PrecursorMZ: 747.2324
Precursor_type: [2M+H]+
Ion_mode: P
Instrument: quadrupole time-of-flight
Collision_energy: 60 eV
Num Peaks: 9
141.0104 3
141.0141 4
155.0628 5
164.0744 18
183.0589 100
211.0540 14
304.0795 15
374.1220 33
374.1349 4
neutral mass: 373.1130
formula: C15H23N3O4S2
fragments: 183.0589 C8H11N2OS+, 164.0744 C6H14NO2S+, 155.0628 C7H11N2S+, 141.0104 C5H5N2OS+
smiles: CCN(C(=O)Cc1csc(NC(=O)C(C)C)n1)C1CCS(=O)(=O)C1
name: N-(4-{[(1,1-dioxo-1lambda6-thiolan-3-yl)(ethyl)carbamoyl]methyl}-1,3-thiazol-2-yl)-2-methylpropanamide
